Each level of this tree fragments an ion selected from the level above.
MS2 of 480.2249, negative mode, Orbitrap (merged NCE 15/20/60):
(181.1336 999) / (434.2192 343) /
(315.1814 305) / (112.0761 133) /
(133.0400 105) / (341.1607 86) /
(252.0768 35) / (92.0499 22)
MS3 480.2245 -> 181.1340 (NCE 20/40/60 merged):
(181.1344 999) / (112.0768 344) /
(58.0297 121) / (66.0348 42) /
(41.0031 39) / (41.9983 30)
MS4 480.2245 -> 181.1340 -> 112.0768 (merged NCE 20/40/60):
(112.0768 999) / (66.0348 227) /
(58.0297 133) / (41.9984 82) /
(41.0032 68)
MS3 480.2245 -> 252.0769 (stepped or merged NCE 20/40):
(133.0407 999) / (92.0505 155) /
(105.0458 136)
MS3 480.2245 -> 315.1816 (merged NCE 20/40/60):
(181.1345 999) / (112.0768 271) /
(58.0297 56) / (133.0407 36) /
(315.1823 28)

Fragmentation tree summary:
C25H30N5O5- -(C15H13N3O4)-> C10H17N2O- -(C4H7N)-> C6H10NO-
C25H30N5O5- -(C11H20N2O3)-> C14H10N3O2-
C25H30N5O5- -(C8H7NO3)-> C17H23N4O2-
What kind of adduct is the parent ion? [M+HCOO]-. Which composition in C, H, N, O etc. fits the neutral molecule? C24H29N5O3. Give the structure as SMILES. O=C(Nc1ccccc1)Nc1ccc(NC(=O)N2CCCC(C(=O)NCC3CC3)C2)cc1. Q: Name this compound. N3-(CYCLOPROPYLMETHYL)-N1-{4-[(PHENYLCARBAMOYL)AMINO]PHENYL}PIPERIDINE-1,3-DICARBOXAMIDE.
